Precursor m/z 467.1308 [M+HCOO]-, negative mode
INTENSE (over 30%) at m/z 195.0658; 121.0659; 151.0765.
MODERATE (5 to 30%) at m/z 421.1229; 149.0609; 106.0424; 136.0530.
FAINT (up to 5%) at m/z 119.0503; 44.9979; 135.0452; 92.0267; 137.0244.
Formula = C19H22N2O9
Precursor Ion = C20H23N2O11-
Class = Nucleosides, nucleotides, and analogues / Pyrimidine nucleosides
Np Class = Carbohydrates / Nucleosides
Name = kipukasin E
Smiles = COc1cc(C)c(C(=O)OC2C(O)C(CO)OC2n2ccc(=O)[nH]c2=O)c(OC)c1
Instrument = Orbitrap ID-X, MSn scans merged into one pseudo-MS2
Collision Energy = merged NCE 15/20/40/60
